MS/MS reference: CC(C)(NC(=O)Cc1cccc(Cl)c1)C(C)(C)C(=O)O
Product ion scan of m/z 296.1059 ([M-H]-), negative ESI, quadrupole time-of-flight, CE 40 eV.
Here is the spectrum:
mz,intensity
87.0457,36
125.0168,12
144.1034,100
Collision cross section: 171.9
